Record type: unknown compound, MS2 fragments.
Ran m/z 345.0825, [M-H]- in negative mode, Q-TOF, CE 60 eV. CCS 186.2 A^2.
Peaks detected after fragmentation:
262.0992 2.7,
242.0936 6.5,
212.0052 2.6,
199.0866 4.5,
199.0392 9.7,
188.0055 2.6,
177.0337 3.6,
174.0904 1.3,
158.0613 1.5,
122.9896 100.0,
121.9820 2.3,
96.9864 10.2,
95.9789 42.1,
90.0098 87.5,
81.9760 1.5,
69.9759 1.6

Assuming [M-H]-, subtracting the adduct gives 345.0825 + 1.0073 = 346.0898 Da for the neutral.
Q: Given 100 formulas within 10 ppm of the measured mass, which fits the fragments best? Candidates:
C16H15FN4O2S -0.6 ppm, 100%
C13H19ClF4N2S +1.2 ppm, 100%
C11H16ClFN8S +1.9 ppm, 100%
C9H15FN10S2 -2.6 ppm, 99%
C9H12F2N10OS +3.9 ppm, 100%
Peak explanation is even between C16H15FN4O2S and C13H19ClF4N2S. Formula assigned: C16H15FN4O2S (-0.6 ppm, RDBE 11).
So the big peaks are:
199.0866 C12H11N2O-, loss of C4H3FN2OS
96.9864 C3HN2S-, loss of C13H13FN2O2
95.9789 C3N2S-, loss of C13H14FN2O2
Fragment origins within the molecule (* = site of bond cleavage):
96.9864 *Nc1ncc(*)s1
95.9789 *Nc1ncc(*)s1
Structure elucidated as CC(C)CC(=O)Nc1ccc(C(=O)Nc2ncc(C#N)s2)cc1F; its formula is C16H15FN4O2S.
